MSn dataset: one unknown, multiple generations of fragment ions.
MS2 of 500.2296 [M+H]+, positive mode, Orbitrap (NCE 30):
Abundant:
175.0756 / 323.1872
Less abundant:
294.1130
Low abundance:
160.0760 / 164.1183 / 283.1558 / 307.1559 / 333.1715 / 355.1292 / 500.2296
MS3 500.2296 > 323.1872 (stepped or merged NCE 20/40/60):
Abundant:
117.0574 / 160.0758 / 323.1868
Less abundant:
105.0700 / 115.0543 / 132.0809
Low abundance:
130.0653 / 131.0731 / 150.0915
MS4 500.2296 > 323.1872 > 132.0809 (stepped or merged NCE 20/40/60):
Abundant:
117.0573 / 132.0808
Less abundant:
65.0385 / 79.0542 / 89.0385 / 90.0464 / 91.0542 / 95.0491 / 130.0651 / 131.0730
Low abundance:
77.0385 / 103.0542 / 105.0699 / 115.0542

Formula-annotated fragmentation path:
C28H30N5O4+ -(C9H7NO3)-> C19H23N4O+ -(C10H13N3O)-> C9H10N+
FORMULA	C28H29N5O4
SMILES	COc1cccc2c1OC1(C)CC2NC(=O)N1c1cccc(C(=O)N2CCN(c3ccccn3)CC2)c1
